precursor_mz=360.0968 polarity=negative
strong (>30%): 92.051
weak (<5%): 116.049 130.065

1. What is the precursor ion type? [M-H]-
2. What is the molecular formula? C18H14F3N3O2
3. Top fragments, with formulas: 92.051 C6H6N-
4. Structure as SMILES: O=C(Nc1ccc(OC(F)F)c(F)c1)c1cc(C)n(-c2ccccc2)n1
5. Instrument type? Bruker timsTOF Pro 2
6. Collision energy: 60 eV
7. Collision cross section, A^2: 190.1
